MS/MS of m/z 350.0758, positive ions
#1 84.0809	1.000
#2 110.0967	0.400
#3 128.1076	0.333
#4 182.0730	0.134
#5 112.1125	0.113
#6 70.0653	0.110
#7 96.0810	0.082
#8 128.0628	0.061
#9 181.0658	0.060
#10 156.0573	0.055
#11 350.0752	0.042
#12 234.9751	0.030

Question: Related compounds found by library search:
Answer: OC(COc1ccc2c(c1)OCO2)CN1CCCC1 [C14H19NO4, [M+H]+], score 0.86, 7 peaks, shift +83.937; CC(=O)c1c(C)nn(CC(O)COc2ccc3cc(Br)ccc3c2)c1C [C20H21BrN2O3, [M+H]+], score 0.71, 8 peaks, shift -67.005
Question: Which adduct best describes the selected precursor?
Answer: [M+H]+
Question: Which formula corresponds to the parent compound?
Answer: C17H20BrNO2
Question: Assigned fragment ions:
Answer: 182.0730 C13H10O+, 128.1076 C7H14NO+, 112.1125 C7H14N+, 110.0967 C7H12N+, 84.0809 C5H10N+
Question: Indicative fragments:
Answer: 70.0653 = pyrrolinium (proline/pyrrolidine immonium)
Question: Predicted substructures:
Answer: alcohol; tertiary amine; benzene ring; pyrrolidine; aryl bromide
Question: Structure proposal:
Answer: OC(COc1ccc2cc(Br)ccc2c1)CN1CCCC1
Question: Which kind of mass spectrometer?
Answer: Bruker timsTOF Pro 2
Question: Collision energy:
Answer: 40 eV
Question: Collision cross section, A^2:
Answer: 179.9
